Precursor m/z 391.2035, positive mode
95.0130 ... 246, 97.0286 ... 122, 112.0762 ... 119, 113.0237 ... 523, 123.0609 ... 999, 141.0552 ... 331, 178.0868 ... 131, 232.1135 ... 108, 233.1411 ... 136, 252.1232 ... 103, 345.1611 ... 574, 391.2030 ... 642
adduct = [M+H]+
neutral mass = 390.1955
formula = C21H27FN2O4
precursor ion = C21H28FN2O4+
smiles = CCOC(=O)C1(C(=O)N2CCC(C(=O)NCc3ccc(C)c(F)c3)CC2)CC1
instrument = Bruker timsTOF Pro 2
collision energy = 20/40/60 eV combined
ccs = 193.8
